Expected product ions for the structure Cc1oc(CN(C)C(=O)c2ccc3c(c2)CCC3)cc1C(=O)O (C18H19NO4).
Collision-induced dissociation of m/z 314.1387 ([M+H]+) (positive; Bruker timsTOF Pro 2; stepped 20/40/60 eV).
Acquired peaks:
strong (>30%): 121.029 [C7H5O2+] 139.040 [C7H7O3+] 145.065 [C10H9O+] 176.108 [C11H14NO+]
medium (5-30%): 79.019 [C5H3O+] 91.055 [C7H7+] 93.034 [C6H5O+] 115.055 [C9H7+] 117.071 [C9H9+]
weak (<5%): 119.086 [C9H11+] 188.108 [C12H14NO+] 314.139 [C18H20NO4+]
